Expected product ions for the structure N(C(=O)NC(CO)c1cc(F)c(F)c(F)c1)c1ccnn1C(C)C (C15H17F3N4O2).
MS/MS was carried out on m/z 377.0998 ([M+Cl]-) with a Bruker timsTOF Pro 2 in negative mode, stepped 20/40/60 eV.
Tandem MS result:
323.110;100% "C15H14F3N4O-" / 311.114;43% "C14H14F3N4O-" / 216.028;41% "C9H5F3NO2-" / 186.015;25% / 172.038;16% "C8H5F3N-" / 131.011;92% "C6H2F3-" / 124.088;29% "C6H10N3-" / 111.005;17% "C6HF2-"
CCS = 276.4
